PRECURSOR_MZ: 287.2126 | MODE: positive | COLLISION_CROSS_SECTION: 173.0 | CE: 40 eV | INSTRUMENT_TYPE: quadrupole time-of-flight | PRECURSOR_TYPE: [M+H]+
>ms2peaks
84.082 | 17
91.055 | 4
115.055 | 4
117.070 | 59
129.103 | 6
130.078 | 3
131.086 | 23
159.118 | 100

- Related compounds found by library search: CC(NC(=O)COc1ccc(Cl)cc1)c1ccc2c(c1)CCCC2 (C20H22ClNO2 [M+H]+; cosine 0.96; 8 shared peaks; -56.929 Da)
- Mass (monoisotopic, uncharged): 286.2045
- Which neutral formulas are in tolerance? C15H27FN2O2 (-1.2 ppm), C18H26N2O (+2.8 ppm), C17H31ClO (-3.6 ppm), C8H24F2N8O (+4.2 ppm), C13H26F4N2 (+7.4 ppm); 8 CHNOPSFCl formulas within 10 ppm
- Formula: C18H26N2O
- Top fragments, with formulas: 159.118 C12H15+, 131.086 C10H11+, 117.070 C9H9+
- Are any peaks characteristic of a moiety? 91.055 = benzyl/tropylium
- In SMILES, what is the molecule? CC(NC1CCCCNC1=O)c1ccc2c(c1)CCCC2
